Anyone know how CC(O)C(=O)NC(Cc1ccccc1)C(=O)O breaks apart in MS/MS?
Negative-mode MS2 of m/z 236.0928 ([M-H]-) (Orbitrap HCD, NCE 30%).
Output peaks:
43.0184 27 C2H3O-
88.0397 999 C3H6NO2-
91.0546 99 C7H7-
147.0443 136 C9H7O2-
164.0707 69 C9H10NO2-
236.0917 174 C12H14NO4-
